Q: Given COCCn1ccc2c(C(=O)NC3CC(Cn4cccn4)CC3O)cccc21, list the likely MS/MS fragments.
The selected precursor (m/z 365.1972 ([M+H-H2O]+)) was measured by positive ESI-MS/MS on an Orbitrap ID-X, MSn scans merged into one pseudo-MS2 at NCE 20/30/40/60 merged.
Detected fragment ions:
69.0444 : 75
77.0385 : 19
79.0540 : 100
95.0489 : 32
102.0464 : 5
105.0446 : 6
129.0572 : 55
144.0807 : 10
147.0913 : 71
202.0861 : 65
365.1959 : 36
